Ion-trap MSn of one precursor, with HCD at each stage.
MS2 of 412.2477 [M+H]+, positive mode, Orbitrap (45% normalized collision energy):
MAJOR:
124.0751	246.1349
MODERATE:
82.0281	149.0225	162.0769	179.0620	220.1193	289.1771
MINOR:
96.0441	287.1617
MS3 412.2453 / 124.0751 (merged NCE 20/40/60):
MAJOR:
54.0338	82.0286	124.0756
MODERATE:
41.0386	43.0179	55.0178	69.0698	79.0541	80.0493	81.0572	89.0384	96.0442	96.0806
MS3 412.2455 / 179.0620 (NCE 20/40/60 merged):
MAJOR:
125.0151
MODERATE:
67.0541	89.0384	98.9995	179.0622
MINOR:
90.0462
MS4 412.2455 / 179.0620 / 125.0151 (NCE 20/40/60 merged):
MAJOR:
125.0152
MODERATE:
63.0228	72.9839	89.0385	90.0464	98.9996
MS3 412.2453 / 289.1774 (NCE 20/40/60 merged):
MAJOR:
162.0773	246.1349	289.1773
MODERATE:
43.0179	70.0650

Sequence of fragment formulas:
C21H30N7O2+, minus C14H20N6O gives C7H10NO+
C21H30N7O2+, minus C7H9NO gives C14H21N6O+
Neutral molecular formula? C21H29N7O2. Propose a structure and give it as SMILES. CC(C)c1ocnc1CN1CCN(c2ncnc3c2ncn3CC2CCCO2)CC1.
